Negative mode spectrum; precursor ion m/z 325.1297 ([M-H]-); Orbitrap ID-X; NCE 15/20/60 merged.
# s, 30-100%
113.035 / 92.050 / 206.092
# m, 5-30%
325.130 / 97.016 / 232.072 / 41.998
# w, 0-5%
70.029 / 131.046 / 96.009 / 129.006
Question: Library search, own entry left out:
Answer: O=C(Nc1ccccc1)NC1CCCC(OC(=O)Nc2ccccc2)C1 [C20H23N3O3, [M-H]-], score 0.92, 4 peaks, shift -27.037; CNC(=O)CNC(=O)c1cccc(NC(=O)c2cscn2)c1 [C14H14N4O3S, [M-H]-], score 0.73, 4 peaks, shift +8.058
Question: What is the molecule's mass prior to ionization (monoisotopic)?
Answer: 326.1379
Question: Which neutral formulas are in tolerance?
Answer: C17H26O2S2 (-1.4 ppm), C14H24F2O4S (+2.0 ppm), C13H23FO8 (-2.2 ppm), C17H18N4O3 (-2.8 ppm), C10H23N4O6P (+4.5 ppm); 25 CHNOPSFCl formulas within 5 ppm
Question: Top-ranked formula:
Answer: C17H18N4O3
Question: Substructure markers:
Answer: 41.998 = cyanate
Question: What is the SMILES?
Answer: O=C(CCC(=O)Nc1ccccc1)NNC(=O)Nc1ccccc1
Question: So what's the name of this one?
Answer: 2-(4-anilino-4-oxobutanoyl)-N-phenylhydrazinecarboxamide
